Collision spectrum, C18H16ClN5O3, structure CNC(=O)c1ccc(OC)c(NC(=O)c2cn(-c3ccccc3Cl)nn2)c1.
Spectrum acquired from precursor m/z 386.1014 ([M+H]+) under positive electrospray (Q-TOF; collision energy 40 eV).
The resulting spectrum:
94.0657;17 132.0450;18 138.0112;42 139.0188;17 140.0267;40
150.0112;35 160.0397;30 162.0558;31 164.0713;29 174.0558;17
176.0352;36 178.0062;100 190.0505;16 206.0729;20 221.0715;18
249.0665;49 264.0893;19 277.0617;38 284.0350;29 327.0536;23
